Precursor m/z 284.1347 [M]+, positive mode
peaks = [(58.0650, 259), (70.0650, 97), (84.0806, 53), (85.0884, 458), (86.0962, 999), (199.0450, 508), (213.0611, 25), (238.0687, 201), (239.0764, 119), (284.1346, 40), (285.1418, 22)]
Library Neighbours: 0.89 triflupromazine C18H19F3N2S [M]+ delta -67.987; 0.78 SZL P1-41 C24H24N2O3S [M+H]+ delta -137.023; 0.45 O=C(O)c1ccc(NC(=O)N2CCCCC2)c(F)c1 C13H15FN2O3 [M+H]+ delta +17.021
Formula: C17H20N2S
Fragments: 238.0687 C15H12NS+; 199.0450 C12H9NS+; 86.0962 C5H12N+; 85.0884 C5H11N+; 58.0650 C3H8N+
Smiles: c1cccc2c1N(CCCN(C)C)c1ccccc1S2
Name: promazine
Instrument: Orbitrap ID-X
Collision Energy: NCE 20
